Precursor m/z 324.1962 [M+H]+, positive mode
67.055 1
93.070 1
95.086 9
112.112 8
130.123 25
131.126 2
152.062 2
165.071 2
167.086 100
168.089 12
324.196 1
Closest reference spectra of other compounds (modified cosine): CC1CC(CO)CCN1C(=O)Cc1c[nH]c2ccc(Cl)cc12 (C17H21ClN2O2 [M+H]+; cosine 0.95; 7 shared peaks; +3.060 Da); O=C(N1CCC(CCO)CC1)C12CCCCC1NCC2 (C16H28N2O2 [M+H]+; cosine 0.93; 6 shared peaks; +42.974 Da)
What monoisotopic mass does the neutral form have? 323.1885
Which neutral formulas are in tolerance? C21H25NO2 (+1.2 ppm), C13H29N3O4S (+3.2 ppm), C16H25F4NO (+5.2 ppm); 23 CHNOPSFCl formulas within 10 ppm
Best-fit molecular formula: C21H25NO2
Determine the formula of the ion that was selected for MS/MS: C21H26NO2+
Fragmentation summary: 167.086 C13H11+, 130.123 C7H16NO+, 95.086 C7H11+
Putative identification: rac-2-{[1,1'-biphenyl]-4-yl}-1-[(2R,4R)-4-(hydroxymethyl)-2-methylpiperidin-1-yl]ethan-1-one
Give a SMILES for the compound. C1(C)CC(CO)CCN1C(=O)Cc1ccc(-c2ccccc2)cc1
MS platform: Bruker timsTOF Pro 2
CE: 40 eV
Collision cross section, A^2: 187.8
